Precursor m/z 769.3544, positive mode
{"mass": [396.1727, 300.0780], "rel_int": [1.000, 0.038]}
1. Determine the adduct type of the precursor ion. [2M+Na]+
2. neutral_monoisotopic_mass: 373.1824
3. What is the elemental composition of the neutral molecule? C20H27N3O2S
4. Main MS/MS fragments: 300.0780 C13H15N3NaO2S+
5. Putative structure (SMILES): c1sc(CC)nc1CC(=O)NCc1ccnc(OC2CCC(C)CC2)c1
6. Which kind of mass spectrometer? Bruker timsTOF Pro 2
7. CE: stepped 20/40/60 eV
8. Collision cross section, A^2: 280.5
